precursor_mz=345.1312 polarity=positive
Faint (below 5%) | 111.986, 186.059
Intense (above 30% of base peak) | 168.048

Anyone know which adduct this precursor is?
[M+H]+
Possible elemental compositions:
C15H24N2O3S2 (+3.2 ppm), C11H24N2O8S (-4.1 ppm), C10H22F2N6OS2 (-7.4 ppm); 76 CHNOPSFCl formulas within 10 ppm
Predicted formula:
C15H24N2O3S2
Which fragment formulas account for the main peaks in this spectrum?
168.048 C8H10NOS+
Which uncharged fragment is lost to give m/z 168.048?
C7H15NO2S
Canonical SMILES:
CCCN(C(=O)c1csc(C(C)(C)C)n1)C1CCS(=O)(=O)C1
Chemical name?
2-tert-butyl-N-(1,1-dioxo-1lambda6-thiolan-3-yl)-N-propyl-1,3-thiazole-4-carboxamide
MS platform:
Bruker timsTOF Pro 2
Collision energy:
40 eV
